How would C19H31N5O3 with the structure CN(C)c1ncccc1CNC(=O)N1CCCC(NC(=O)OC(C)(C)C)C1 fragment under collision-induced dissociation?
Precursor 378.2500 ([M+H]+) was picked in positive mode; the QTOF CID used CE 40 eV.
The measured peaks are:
mz = 135.0922,178.0983,123.0922,145.0978,92.0501,127.0873,171.0772,84.0816
Rel. Int. = 100,55,17,10,8,7,7,5
ion = C8H11N2+,C9H12N3O+,C7H11N2+,C6H13N2O2+,C6H6N+,C6H11N2O+,C7H11N2O3+,C5H10N+
Collision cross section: 193.5
